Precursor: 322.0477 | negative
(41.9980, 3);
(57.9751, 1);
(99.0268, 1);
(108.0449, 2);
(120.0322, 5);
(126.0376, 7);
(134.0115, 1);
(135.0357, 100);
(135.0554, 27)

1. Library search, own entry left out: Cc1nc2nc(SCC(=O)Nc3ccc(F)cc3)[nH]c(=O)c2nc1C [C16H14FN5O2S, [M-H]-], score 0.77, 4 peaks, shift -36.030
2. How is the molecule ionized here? [M-H]-
3. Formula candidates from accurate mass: C14H11F2N3O2S (+3.0 ppm), C7H19FN3O4PS2 (+3.4 ppm), C14H14FN3OS2 (-3.9 ppm), C7H16Cl2FN5O4 (-4.2 ppm); 39 CHNOPSFCl formulas within 5 ppm
4. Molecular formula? C14H14FN3OS2
5. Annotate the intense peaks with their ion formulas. 126.0376 C6H8NS-; 41.9980 CNO-
6. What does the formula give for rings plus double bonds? 9
7. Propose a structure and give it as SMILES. Cc1sc(NC(=S)Nc2ccc(F)cc2)c(C(N)=O)c1C
8. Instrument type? Orbitrap ID-X
9. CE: 60% (normalized)
